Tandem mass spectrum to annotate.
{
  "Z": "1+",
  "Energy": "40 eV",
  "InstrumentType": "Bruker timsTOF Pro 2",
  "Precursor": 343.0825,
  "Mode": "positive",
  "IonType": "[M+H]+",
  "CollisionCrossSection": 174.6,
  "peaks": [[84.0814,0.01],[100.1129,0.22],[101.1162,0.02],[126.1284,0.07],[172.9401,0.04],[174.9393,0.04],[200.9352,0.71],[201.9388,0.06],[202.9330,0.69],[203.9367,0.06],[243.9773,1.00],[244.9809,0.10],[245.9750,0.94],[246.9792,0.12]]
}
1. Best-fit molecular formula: C15H20BrFN2O
2. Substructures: amide, tertiary amine, benzene ring, piperidine, aryl fluoride, aryl bromide
3. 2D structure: CC1CCN(CCNC(=O)c2cc(F)cc(Br)c2)CC1
